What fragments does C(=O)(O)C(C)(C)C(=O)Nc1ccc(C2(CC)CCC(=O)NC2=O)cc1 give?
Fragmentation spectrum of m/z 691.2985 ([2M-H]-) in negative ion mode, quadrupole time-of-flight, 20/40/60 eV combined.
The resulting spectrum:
High (over 30%): 231.114, 345.146
Mid (5 to 30%): 301.156, 202.075
